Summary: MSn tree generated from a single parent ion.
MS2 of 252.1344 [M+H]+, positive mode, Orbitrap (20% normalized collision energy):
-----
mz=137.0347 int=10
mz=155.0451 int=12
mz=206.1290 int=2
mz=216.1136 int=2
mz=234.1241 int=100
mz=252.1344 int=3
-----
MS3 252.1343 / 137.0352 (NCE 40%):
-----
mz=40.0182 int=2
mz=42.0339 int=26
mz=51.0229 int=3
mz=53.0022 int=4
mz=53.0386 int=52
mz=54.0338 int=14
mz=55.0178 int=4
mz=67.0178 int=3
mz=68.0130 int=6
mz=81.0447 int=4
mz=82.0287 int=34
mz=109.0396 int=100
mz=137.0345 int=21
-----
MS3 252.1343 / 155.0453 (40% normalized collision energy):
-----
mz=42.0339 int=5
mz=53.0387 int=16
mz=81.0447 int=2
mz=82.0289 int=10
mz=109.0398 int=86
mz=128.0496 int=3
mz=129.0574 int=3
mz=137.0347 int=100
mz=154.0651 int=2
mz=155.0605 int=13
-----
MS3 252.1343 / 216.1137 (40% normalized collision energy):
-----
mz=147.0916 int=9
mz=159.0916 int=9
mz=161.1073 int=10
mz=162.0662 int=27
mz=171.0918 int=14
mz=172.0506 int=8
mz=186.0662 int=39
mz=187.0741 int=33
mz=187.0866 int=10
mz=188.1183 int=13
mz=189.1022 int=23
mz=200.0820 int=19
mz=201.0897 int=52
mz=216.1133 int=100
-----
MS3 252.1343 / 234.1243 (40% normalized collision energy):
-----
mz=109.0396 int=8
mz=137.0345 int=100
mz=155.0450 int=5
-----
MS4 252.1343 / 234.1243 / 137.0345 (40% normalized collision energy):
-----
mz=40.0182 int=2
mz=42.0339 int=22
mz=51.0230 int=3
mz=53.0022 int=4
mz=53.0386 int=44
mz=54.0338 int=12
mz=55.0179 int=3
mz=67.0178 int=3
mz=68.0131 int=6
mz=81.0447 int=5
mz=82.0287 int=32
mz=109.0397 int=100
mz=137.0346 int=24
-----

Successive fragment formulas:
C12H18N3O3+, minus C6H13NO gives C6H5N2O2+
C12H18N3O3+, minus C6H11N gives C6H7N2O3+
C12H18N3O3+, minus H4O2 gives C12H14N3O+
C12H18N3O3+, minus H2O gives C12H16N3O2+, minus C6H11N gives C6H5N2O2+
Composition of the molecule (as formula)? C12H17N3O3. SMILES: CC1CCN(C(=O)c2c(C(=O)O)cnn2C)CC1.
